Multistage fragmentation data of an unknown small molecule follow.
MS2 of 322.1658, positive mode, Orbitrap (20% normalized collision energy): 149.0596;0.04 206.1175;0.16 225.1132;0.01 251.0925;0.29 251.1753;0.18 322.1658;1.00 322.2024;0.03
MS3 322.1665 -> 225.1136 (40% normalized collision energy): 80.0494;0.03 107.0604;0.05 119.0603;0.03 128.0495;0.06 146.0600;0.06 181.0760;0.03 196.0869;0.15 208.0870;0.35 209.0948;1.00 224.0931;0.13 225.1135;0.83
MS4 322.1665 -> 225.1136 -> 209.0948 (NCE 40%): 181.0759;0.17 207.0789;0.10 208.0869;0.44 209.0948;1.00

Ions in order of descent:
C18H20N5O+ -(C5H7NO)-> C13H13N4+ -(H2N)-> C13H11N3+
Precursor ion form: [M+H]+
Identify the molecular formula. C18H19N5O
Compound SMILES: O=C(NCc1ccc(-n2cnc3ccccc32)nc1)NC1CCC1
